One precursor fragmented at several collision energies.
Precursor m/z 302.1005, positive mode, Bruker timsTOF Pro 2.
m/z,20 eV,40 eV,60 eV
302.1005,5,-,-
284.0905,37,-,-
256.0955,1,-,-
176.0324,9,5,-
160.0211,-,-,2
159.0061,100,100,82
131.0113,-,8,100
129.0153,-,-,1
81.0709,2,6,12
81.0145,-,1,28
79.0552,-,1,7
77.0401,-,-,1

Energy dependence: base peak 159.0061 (C7H2F3O+) at low CE -> 131.0113 (C6H2F3+) at high CE.
Adduct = [M+H]+
Formula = C14H14F3NO3
Smiles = O=C(NC1CCC(C(=O)O)CC1)c1ccc(F)c(F)c1F
Name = 4-(2,3,4-trifluorobenzamido)cyclohexane-1-carboxylic acid
